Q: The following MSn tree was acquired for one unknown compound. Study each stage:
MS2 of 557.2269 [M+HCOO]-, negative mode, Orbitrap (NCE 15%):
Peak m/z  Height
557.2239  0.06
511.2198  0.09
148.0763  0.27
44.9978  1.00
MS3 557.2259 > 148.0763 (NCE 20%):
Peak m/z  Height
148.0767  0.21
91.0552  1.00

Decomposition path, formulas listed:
C30H32F3N2O5- -(C21H22F3NO4)-> C9H10NO-
Formula: C29H31F3N2O3
What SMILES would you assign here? CNC(=O)C(c1ccccc1)N1CCc2cc(OC)c(OC)cc2C1CCc1ccc(C(F)(F)F)cc1
Which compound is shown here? Almorexant
